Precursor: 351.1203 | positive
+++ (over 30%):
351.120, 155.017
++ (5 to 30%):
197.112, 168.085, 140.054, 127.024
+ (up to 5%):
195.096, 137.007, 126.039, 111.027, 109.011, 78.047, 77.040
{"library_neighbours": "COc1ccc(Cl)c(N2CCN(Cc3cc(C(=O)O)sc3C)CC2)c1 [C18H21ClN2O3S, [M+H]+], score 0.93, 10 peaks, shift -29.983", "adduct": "[M+H]+", "neutral_mass": "350.1123", "candidate_formulas": "C17H22N2O2S2 (+2.2 ppm), C13H22N2O7S (-5.0 ppm), C10H23FN2O8S (-8.3 ppm), C15H21F3N2S2 (+9.1 ppm), C12H12F2N10O (-9.5 ppm); 101 CHNOPSFCl formulas within 10 ppm", "formula": "C17H22N2O2S2", "precursor_ion": "C17H23N2O2S2+", "fragments": "197.112 C10H17N2S+, 168.085 C9H14NS+, 155.017 C7H7O2S+, 140.054 C7H10NS+, 137.007 C7H5OS+, 111.027 C6H7S+, 109.011 C6H5S+", "smiles": "Cc1nc(C2CCCN(Cc3cc(C(=O)O)sc3C)C2)sc1C", "instrument": "Bruker timsTOF Pro 2", "collision_energy": "20/40/60 eV combined", "ccs": "179.8"}
